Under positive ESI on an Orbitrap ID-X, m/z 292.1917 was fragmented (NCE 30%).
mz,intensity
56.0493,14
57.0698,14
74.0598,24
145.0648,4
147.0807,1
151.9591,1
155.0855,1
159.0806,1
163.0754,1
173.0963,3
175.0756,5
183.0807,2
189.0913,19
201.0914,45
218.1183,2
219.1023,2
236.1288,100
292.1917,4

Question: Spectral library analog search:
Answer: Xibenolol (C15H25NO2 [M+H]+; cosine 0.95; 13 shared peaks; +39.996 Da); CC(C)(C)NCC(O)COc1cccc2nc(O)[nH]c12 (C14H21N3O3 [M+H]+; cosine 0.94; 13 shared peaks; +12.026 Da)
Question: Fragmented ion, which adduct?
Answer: [M+H]+
Question: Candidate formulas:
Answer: C14H26FNO4 (-0.6 ppm), C10H25N7OS (+1.0 ppm), C17H25NO3 (+3.4 ppm), C15H27F2NS (+4.1 ppm)
Question: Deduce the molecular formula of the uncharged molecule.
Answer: C17H25NO3
Question: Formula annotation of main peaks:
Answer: 236.1288 C13H18NO3+, 201.0914 C13H13O2+, 74.0598 C3H8NO+
Question: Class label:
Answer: Benzenoids / Tetralins
Question: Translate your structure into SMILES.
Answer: C(Oc1cccc2c1CCCC2=O)C(O)CNC(C)(C)C
Question: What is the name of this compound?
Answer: Levobunolol
